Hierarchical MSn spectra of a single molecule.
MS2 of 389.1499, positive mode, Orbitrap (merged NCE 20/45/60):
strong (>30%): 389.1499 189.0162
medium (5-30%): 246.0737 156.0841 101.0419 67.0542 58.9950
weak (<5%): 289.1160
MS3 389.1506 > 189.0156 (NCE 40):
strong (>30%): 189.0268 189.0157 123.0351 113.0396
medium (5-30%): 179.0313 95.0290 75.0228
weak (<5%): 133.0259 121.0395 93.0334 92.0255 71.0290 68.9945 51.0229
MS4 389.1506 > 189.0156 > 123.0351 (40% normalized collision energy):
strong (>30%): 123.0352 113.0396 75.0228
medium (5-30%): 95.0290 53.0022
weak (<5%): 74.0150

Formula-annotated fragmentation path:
C18H24F3N2O2S+ -(C10H20N2S)-> C8H4F3O2+
ADDUCT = [M+H]+
FORMULA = C18H23F3N2O2S
SMILES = O=C(c1ccc(OC(F)(F)F)cc1)N1CCCN(C2CCSCC2)CC1
